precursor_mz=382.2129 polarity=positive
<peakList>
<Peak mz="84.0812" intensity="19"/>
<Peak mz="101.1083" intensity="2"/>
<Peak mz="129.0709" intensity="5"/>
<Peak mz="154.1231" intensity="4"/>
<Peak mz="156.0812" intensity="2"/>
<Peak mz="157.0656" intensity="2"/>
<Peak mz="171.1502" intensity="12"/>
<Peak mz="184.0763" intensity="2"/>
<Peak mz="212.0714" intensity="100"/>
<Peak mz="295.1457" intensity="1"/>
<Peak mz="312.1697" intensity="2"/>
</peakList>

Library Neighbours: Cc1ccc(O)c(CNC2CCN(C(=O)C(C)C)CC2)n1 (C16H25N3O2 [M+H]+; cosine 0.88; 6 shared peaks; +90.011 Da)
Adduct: [M+H]+
Formula: C22H27N3O3
Rdbe: 11
Smiles: CCCC(=O)NC1CCCN(C(=O)c2cc(-c3ccccc3)c(C)[nH]c2=O)C1
Instrument: Bruker timsTOF Pro 2
Collision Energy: 40 eV
Ccs: 191.2
